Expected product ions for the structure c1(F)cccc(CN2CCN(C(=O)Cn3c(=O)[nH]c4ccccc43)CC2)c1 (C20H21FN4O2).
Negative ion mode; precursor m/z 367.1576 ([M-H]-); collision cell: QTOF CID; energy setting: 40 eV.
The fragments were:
high, above 30% of base peak: 145.0406 [C8H5N2O-]
mid, 5-30%: 173.0358 [C9H5N2O2-] / 117.0453 [C7H5N2-]
Collision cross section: 187.1
